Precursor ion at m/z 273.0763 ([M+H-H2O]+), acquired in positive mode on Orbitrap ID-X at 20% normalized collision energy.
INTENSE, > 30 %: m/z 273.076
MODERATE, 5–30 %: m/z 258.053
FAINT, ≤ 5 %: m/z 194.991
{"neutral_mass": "290.0790", "formula": "C15H14O6", "class": "Organoheterocyclic compounds > Naphthopyrans > Naphthopyranones", "groups": "ketone; phenol; alcohol; methoxy; benzene ring", "smiles": "COc1cc(O)cc2cc3c(c(O)c12)C(=O)CC(C)(O)O3", "name": "O8-Demethylfonsecin B", "main_family": "Trichocomaceae"}
